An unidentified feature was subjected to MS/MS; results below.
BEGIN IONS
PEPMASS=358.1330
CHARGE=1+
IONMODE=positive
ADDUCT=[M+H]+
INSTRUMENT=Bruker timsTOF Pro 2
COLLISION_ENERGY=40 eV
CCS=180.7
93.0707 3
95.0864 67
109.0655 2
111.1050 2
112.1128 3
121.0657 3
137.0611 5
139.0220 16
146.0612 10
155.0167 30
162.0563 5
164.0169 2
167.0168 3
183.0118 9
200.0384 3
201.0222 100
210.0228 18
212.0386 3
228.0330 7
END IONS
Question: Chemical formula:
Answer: C16H23NO6S
Question: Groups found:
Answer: carboxylic acid, alcohol, methoxy, sulfonamide, benzene ring
Question: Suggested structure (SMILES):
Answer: COc1ccc(S(=O)(=O)NCC2CCCCC2O)c(CC(=O)O)c1
Question: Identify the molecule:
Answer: 2-(2-{[(2-hydroxycyclohexyl)methyl]sulfamoyl}-5-methoxyphenyl)acetic acid
